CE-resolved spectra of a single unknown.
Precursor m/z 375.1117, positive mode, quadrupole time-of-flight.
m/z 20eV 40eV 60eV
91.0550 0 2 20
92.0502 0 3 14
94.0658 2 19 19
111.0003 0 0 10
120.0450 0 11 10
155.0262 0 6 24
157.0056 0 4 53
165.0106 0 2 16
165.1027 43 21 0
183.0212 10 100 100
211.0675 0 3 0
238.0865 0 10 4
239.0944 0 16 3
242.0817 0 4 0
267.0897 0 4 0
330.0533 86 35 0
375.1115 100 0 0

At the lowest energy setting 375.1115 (C19H20ClN2O4+) is the base peak; at the highest, 183.0212 (C9H8ClO2+) is.
{"adduct": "[M+H]+", "fragments": "330.0533 C17H13ClNO4+; 238.0865 C15H12NO2+; 183.0212 C9H8ClO2+; 165.1027 C9H13N2O+; 165.0106 C9H6ClO+; 157.0056 C7H6ClO2+; 155.0262 C8H8ClO+; 120.0450 C7H6NO+", "formula": "C19H19ClN2O4", "smiles": "CCNC(=O)c1cccc(NC(=O)Cc2cc(Cl)c3c(c2)OCCO3)c1"}
